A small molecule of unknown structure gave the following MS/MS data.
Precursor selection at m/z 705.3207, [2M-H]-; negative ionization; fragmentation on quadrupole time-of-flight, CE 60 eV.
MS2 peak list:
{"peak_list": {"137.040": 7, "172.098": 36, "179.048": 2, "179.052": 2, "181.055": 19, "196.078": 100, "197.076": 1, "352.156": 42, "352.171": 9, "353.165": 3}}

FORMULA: C18H24FNO5
RDBE: 7
SMILES: COc1ccc(CCC(=O)NCC(C(=O)O)C2CCOCC2)cc1F
